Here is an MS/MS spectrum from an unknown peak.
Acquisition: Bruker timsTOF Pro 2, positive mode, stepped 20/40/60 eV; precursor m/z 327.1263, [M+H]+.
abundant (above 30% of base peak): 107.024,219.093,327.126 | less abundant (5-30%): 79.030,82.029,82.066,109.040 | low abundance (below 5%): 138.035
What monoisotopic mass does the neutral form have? 326.1179. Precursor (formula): C17H16FN4O2+. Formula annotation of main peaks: 219.093 C12H12FN2O+, 107.024 C5H3N2O+, 82.066 C5H8N+. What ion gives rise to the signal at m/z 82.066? C5H8N+. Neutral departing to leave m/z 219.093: C5H4N2O. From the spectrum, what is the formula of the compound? C17H15FN4O2. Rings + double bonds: 12. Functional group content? amide, benzene ring, piperidine, pyrimidine, aryl fluoride. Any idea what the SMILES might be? O=C(c1cncnc1)N1CCC(c2noc3cc(F)ccc23)CC1. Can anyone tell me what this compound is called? 6-fluoro-3-[1-(pyrimidine-5-carbonyl)piperidin-4-yl]-1,2-benzoxazole.
